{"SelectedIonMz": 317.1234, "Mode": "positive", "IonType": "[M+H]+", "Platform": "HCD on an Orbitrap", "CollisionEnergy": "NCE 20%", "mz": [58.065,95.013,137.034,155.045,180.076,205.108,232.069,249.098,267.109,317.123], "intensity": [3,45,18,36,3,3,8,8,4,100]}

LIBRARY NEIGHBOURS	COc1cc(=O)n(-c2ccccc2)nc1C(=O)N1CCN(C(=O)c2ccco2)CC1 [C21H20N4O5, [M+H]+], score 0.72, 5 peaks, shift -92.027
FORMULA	C15H16N4O4
FRAGMENTS	249.098 C11H13N4O3+; 137.034 C6H5N2O2+; 95.013 C5H3O2+
SMILES	O=c1ccc(C(=O)N2CCN(C(=O)c3ccco3)CC2)nn1C
